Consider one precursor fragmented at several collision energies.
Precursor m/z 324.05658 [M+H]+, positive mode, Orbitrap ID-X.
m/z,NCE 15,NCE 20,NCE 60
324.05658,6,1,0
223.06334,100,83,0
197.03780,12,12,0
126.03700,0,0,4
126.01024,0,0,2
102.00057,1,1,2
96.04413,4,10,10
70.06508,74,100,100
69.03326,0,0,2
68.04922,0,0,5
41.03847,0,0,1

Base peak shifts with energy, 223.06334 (C11H12ClN2O+) first, then 70.06508 (C4H8N+) at the top of the ramp.
Fragments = 223.06334 C11H12ClN2O+; 197.03780 C8H9N2O2S+; 96.04413 C5H6NO+; 70.06508 C4H8N+
Formula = C14H14ClN3O2S
Smiles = O=C(Nc1ccccc1Cl)N1CCC(Oc2nccs2)C1
